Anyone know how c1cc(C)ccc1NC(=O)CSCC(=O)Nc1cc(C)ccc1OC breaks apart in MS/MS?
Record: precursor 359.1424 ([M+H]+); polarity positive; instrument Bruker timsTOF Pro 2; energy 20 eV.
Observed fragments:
Large (above 30% of base peak): 194.064	222.059	224.075 | Medium (5-30%): 120.081	138.092	150.092	252.069	359.143
Collision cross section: 194.7
